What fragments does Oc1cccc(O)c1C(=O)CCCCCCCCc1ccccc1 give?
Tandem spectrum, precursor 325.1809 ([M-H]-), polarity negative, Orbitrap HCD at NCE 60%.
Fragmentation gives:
41.0027:6
65.0390:19
67.0183:9
91.0183:49
108.0211:7
109.0288:100
121.0288:7
122.0366:7
133.0288:8
135.0080:44
136.0158:4
146.0365:57
233.1538:8
239.1430:6
257.1537:47
307.1691:16
325.1802:22
